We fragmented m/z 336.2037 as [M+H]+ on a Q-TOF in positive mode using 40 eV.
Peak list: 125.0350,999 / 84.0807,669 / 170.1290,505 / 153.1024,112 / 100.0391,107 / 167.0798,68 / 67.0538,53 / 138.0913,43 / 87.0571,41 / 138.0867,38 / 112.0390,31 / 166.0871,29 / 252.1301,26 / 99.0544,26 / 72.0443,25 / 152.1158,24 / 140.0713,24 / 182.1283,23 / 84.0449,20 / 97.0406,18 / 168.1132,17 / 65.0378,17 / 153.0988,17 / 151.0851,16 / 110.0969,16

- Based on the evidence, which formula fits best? C16H25N5O3
- Structure, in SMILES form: CC(C)c1noc(CCC(=O)N2CCCC(N3CCNC3=O)C2)n1
